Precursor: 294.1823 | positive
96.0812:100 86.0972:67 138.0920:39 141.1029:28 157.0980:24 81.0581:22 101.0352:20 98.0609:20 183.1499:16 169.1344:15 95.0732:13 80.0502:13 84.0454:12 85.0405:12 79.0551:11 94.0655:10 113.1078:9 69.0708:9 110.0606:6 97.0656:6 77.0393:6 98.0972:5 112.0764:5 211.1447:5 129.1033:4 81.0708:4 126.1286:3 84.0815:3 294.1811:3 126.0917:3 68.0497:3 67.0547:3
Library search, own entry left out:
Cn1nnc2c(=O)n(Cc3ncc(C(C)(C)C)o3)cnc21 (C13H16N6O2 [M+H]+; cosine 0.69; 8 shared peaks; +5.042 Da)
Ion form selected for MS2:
[M+H]+
Formula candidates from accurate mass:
C8H23N9OS (+1.4 ppm), C14H28ClNO3 (-2.6 ppm), C15H23N3O3 (+3.7 ppm), C13H20FN7 (-4.8 ppm), C9H24N7O2P (+7.2 ppm); 14 CHNOPSFCl formulas within 10 ppm
Formula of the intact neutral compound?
C15H23N3O3
Identify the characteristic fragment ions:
86.0972 = leucine/isoleucine immonium
Functional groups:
imide, urea
Translate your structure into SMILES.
CC(CN1C(=O)NC(C(C)CC)C1=O)c1c(C)noc1C
Instrument:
Bruker timsTOF Pro 2
Collision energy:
40 eV
CCS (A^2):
168.1
